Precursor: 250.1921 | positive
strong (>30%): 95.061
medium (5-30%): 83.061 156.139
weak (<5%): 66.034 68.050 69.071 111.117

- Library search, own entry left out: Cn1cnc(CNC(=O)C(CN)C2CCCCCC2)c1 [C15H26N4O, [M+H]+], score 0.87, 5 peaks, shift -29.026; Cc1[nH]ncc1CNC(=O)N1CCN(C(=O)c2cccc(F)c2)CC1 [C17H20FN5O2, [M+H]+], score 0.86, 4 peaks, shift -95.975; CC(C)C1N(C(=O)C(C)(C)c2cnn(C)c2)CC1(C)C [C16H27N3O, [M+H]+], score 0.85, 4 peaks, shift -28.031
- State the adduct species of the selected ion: [M+H]+
- Formulas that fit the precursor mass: C14H23N3O (+2.9 ppm), C12H28NO2P (-3.8 ppm), C13H28ClNO (-4.5 ppm); 5 CHNOPSFCl formulas within 10 ppm
- Which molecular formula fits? C14H23N3O
- Assign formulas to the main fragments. 156.139 C9H18NO+, 95.061 C5H7N2+, 83.061 C4H7N2+, 69.071 C5H9+, 68.050 C4H6N+
- Resolved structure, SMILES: c1(CNC(=O)C2CCCC2CCC)c[nH]nc1C
- Instrument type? Bruker timsTOF Pro 2
- Energy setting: 40 eV
- Collision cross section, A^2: 169.2
